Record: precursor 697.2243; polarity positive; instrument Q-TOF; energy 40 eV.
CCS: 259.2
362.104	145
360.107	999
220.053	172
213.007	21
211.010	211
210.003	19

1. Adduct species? [2M+Na]+
2. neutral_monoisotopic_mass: 337.1170
3. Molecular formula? C17H23NO2S2
4. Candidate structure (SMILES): O(c1ccccc1CS(=O)Cc1csc(C(C)C)n1)C(C)C
